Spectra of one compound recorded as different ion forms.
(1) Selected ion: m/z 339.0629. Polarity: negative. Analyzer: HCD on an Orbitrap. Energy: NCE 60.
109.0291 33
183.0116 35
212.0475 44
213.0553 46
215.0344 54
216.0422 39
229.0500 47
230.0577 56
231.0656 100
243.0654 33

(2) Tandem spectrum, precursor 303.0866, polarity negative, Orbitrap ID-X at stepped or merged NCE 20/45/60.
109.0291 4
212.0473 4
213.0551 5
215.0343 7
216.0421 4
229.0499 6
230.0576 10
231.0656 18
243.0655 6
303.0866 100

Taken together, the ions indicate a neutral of 304.0935 from 339.0629 as [M+Cl]-; 304.0939 from 303.0866 as [M-H]-.
Formula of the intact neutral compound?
C16H16O6
Which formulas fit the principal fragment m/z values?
from the [M+Cl]- precursor, 231.0656 C13H11O4-; 230.0577 C13H10O4-; 229.0500 C13H9O4-; 215.0344 C12H7O4-; 213.0553 C13H9O3-
Which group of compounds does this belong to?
Organooxygen compounds / Ethers
Suggested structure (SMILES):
OCC1(O)COc2cc(O)ccc2-c2cc(O)c(O)cc2C1
Substance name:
(R)-7-(Hydroxymethyl)-7,8-dihydro-6H-dibenzo[b,d]oxocine-3,7,10,11-tetraol
Most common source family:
Fabaceae
